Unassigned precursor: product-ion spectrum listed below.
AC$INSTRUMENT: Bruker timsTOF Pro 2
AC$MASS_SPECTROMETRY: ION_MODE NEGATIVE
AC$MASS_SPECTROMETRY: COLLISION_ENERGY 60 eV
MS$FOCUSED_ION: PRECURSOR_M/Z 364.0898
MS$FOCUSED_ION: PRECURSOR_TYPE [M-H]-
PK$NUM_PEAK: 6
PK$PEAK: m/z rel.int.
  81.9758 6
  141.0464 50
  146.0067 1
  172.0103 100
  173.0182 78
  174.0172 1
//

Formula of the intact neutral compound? C17H20ClN3O2S. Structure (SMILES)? n1cccc(NC(=O)NC2CCC(CO)CC2)c1-c1ccc(Cl)s1.
